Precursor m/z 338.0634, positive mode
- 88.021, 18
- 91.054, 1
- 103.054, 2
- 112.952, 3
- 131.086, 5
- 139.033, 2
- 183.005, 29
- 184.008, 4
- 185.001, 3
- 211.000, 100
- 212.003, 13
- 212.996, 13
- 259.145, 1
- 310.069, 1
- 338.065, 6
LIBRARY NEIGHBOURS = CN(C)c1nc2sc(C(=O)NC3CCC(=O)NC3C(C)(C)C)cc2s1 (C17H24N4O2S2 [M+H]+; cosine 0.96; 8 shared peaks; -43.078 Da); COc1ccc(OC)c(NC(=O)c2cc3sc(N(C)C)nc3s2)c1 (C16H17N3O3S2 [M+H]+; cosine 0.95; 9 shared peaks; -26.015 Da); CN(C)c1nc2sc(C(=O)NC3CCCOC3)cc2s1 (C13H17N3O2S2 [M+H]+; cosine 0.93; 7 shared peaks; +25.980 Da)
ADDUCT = [M+H-NH3]+
FORMULA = C14H18N4O3S2
PRECURSOR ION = C14H16N3O3S2+
FRAGMENTS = 211.000 C8H7N2OS2+, 183.005 C7H7N2S2+
SMILES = c1c(C(=O)NC2(C(N)=O)CCOCC2)sc2nc(N(C)C)sc12
NAME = N-(4-carbamoyloxan-4-yl)-2-(dimethylamino)thieno[2,3-d][1,3]thiazole-5-carboxamide
INSTRUMENT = Bruker timsTOF Pro 2
COLLISION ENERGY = 20/40/60 eV combined
CCS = 177.9
